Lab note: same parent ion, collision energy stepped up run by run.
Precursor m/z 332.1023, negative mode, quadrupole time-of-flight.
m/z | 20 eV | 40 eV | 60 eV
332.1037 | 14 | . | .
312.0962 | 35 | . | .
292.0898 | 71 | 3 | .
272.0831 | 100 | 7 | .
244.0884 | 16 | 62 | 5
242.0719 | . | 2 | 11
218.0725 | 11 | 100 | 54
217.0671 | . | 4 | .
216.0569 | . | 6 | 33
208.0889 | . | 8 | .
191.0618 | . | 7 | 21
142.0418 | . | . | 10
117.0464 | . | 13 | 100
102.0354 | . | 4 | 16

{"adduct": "[M-H]-", "fragments": "312.0962 C17H12F2N3O-, 292.0898 C17H11FN3O-, 272.0831 C17H10N3O-, 244.0884 C16H10N3-, 218.0725 C14H8N3-, 216.0569 C14H6N3-, 191.0618 C13H7N2-, 102.0354 C7H4N-", "formula": "C17H14F3N3O", "smiles": "O=C(CCC(F)(F)F)Nc1ccc(-n2ncc3ccccc32)cc1"}
